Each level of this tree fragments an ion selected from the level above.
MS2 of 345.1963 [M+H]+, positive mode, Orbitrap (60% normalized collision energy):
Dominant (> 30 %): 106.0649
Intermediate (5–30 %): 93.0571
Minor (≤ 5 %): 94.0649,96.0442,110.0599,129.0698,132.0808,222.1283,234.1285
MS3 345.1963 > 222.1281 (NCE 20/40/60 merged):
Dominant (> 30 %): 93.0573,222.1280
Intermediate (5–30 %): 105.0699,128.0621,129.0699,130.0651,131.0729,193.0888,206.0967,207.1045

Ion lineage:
C23H25N2O+ -(C7H9NO)-> C16H16N+
Deduce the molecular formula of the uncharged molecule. C23H24N2O
SMILES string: CC(CCc1ccccn1)(CCc1ccccn1)C(=O)c1ccccc1
